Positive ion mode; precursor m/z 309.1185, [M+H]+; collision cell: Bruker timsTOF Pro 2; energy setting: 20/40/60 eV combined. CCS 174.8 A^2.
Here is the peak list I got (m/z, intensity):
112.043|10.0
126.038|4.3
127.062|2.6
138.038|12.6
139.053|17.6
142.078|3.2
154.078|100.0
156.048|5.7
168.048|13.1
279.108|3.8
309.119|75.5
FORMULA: C14H17FN4OS
SMILES: CCc1ncnc(NCCc2nc3c(s2)COCC3)c1F
